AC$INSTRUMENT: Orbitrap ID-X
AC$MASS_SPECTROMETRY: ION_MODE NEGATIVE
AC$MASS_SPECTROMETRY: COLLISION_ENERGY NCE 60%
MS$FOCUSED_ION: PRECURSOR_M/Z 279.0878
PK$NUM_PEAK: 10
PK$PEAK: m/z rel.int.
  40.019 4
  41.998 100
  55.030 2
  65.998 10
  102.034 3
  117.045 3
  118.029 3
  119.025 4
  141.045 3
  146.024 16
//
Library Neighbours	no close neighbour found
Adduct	[M-H]-
Neutral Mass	280.0960
Candidate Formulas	C12H16ClF3N2 (-1.2 ppm), C10H12F4N4O (+1.3 ppm), C14H16O6 (+1.4 ppm), C15H12N4O2 (-3.4 ppm); 14 CHNOPSFCl formulas within 5 ppm
Formula	C15H12N4O2
Smiles	Cc1noc(-c2ccccc2C(=O)Nc2ccncc2)n1
